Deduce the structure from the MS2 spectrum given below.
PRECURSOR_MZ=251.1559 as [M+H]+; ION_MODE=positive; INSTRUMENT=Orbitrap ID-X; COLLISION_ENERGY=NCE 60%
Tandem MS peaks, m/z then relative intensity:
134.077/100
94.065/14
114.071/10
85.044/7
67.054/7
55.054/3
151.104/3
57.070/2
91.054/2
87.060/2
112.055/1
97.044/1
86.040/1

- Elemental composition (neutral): C11H20F2N2O2
- functional_groups: secondary amine, carbamate, piperidine
- Tentative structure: N(CC1CCC(F)(F)CN1)C(=O)OC(C)(C)C
